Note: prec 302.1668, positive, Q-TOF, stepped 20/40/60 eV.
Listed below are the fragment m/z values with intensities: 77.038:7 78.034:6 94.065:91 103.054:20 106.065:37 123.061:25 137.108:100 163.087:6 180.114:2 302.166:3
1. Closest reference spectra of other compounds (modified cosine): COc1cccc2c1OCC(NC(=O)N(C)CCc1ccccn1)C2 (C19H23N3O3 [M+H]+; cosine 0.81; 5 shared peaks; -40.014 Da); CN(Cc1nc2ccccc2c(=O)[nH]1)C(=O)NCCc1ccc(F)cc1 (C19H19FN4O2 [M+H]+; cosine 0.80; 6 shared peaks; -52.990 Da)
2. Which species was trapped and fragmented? [M+H]+
3. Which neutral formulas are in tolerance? C17H20FN3O (+1.6 ppm), C10H25FN3O4P (+9.5 ppm), C14H24FN3OS (-9.6 ppm); 21 CHNOPSFCl formulas within 10 ppm
4. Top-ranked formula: C17H20FN3O
5. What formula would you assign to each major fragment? 137.108 C8H13N2+, 106.065 C7H8N+, 94.065 C6H8N+
6. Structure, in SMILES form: CC(NC(=O)N(C)CCc1ccccn1)c1ccc(F)cc1
